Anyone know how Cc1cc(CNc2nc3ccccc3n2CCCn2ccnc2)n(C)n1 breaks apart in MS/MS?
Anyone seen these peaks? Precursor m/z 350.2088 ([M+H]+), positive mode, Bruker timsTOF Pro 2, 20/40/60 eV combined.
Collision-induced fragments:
109.0761 = 1000, 133.0642 = 91, 146.0714 = 187, 172.0883 = 181, 174.1031 = 460, 225.1139 = 99, 282.1712 = 781, 350.2071 = 256
